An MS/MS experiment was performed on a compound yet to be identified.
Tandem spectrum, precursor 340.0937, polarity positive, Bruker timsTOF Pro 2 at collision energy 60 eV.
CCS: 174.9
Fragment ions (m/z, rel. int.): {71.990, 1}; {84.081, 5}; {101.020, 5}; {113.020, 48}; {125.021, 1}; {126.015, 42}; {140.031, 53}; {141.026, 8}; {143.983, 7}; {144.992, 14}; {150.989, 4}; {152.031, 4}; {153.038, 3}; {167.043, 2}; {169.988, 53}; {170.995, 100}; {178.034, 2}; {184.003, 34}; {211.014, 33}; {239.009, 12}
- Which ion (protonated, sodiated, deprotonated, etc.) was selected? [M+H]+
- Mass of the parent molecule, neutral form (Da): 339.0853
- Deduce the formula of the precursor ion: C15H16F2N3O2S+
- Key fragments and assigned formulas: 239.009 C10H5F2N2OS+, 211.014 C9H5F2N2S+, 126.015 C6H2F2N+, 113.020 C6H3F2+, 84.081 C5H10N+
- m/z 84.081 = C5H10N+
- If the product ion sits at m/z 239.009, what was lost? C5H11NO
- Marker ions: 84.081 = tetrahydropyridinium (piperidine type)
- Formula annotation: C15H15F2N3O2S
- Ring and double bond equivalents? 9
- What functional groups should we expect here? amide; alcohol; aniline nitrogen; benzene ring; piperidine; thiazole; aryl fluoride
- Translate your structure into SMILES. O=C(c1csc(Nc2cc(F)cc(F)c2)n1)N1CCCC(O)C1
